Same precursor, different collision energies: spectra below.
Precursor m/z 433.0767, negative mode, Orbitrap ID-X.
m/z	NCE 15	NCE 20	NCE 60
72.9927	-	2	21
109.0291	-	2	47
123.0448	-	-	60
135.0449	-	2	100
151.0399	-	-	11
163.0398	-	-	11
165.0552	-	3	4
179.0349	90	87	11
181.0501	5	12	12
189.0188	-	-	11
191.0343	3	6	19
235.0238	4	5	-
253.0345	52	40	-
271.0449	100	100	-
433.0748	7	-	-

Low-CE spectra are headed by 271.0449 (C11H11O8-); high-CE spectra are headed by 135.0449 (C8H7O2-).
adduct	[M-H]-
fragments	271.0449 C11H11O8-, 253.0345 C11H9O7-, 191.0343 C10H7O4-, 189.0188 C10H5O4-, 181.0501 C9H9O4-, 179.0349 C9H7O4-, 163.0398 C9H7O3-, 151.0399 C8H7O3-
formula	C20H18O11
np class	Shikimates and Phenylpropanoids; Phenylpropanoids (C6-C3)
smiles	O=C(C=Cc1ccc(O)c(O)c1)OC(C(=O)O)C(O)(Cc1ccc(O)c(O)c1)C(=O)O
name	Fukinolic acid
reported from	Actaea racemosa, Petasites japonicus, Actaea simplex, among others
